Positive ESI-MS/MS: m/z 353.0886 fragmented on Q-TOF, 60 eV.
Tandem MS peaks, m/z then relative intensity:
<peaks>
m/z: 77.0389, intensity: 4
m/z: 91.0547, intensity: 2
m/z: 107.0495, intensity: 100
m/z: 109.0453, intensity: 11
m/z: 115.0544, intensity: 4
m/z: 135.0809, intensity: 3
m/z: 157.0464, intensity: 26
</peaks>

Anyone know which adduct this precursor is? [M+H]+. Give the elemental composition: C15H14F2N4O2S. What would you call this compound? N-{1-[4-(difluoromethoxy)phenyl]propyl}-5-(1,2-oxazol-3-yl)-1,3,4-thiadiazol-2-amine. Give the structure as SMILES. CCC(Nc1nnc(-c2ccon2)s1)c1ccc(OC(F)F)cc1.
